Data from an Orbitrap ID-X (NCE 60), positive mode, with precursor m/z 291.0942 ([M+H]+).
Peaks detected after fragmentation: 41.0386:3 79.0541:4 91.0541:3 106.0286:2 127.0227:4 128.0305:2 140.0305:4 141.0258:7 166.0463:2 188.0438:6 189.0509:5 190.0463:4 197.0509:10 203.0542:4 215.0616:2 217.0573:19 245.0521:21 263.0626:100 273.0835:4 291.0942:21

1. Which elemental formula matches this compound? C15H12F2N2O2
2. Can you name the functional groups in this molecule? carboxylic acid; benzene ring; pyrazole; aryl fluoride
3. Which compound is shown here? (4R,7S)-Des-(3-amide-N-(tert-butyl)) Tedalinab-3-carboxylic Acid
4. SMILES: O=C(O)c1nn(-c2ccc(F)cc2F)c2c1C1CCC2C1
